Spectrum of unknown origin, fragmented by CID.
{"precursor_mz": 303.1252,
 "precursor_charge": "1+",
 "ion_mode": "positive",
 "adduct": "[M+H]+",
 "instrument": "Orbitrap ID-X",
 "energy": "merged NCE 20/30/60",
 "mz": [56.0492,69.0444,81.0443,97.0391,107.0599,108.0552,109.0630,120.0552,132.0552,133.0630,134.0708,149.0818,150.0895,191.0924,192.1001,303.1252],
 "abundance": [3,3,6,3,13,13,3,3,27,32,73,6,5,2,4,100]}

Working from [M+H]+: M = 303.1252 - 1.0073 = 302.1179 Da.
Mass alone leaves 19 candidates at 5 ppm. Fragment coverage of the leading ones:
C15H15FN4O2 +0.1 ppm, 100%
C8H15FN10S -2.2 ppm, 95%
C10H16ClFN8 +2.9 ppm, 99%
C12H16F2N4O3 -3.7 ppm, 100%
C18H14N4O +3.8 ppm, 100%
Peak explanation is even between C15H15FN4O2 and C18H14N4O. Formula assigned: C15H15FN4O2 (+0.1 ppm, RDBE 10).
Main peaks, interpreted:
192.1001 C9H12N4O+, loss of C6H4FO
150.0895 C7H10N4+, loss of C8H6FO2
149.0818 C7H9N4+, loss of C8H7FO2
134.0708 C7H8N3+, loss of C8H8FNO2
133.0630 C7H7N3+, loss of C8H9FNO2
132.0552 C7H6N3+, loss of C8H10FNO2
108.0552 C5H6N3+, loss of C10H10FNO2
107.0599 C6H7N2+, loss of C9H9FN2O2
81.0443 C4H5N2+, loss of C11H11FN2O2
Compound: O=C(COc1ccc(F)cc1)NC1CN(c2cnccn2)C1; Formula: C15H15FN4O2
